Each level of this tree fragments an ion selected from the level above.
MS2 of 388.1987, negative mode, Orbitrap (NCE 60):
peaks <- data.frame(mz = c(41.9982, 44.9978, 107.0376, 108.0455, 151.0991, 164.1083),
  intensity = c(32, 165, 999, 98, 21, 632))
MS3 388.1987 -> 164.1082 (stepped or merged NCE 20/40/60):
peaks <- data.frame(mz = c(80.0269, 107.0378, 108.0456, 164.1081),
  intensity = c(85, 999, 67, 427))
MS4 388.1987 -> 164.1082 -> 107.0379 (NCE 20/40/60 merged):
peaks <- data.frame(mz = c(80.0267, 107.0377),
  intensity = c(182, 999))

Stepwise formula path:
C19H26N5O4- -(C9H12N4O3)-> C10H14NO- -(C4H9)-> C6H5NO-
Adduct: [M+HCOO]-
Formula: C18H25N5O2
Smiles: Cc1nc2n(n1)CC(NC(=O)Nc1cccc(OCC(C)C)c1)CC2
